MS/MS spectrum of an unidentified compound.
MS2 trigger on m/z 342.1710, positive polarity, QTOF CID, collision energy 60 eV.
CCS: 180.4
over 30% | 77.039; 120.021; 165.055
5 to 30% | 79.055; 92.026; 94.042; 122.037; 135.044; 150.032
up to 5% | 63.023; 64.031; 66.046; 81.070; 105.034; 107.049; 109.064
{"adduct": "[M+H]+", "formula": "C20H23NO4", "smiles": "C(NCc1cc(OC)c2c(c1)OCO2)C1CCOC1c1ccccc1"}
